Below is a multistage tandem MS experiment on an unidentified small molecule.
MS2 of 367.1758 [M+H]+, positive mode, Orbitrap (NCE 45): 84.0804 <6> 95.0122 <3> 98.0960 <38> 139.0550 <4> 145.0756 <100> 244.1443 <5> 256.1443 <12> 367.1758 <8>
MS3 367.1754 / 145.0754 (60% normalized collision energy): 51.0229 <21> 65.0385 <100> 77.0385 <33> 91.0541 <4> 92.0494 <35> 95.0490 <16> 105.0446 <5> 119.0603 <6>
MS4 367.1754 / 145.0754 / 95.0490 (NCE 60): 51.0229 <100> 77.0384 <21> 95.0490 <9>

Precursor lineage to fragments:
C20H23N4O3+, minus C11H14N2O3 gives C9H9N2+
Empirical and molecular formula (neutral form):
C20H22N4O3
Identify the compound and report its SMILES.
O=C(NCc1nc2ccccc2n1CC(=O)N1CCCCC1)c1ccco1
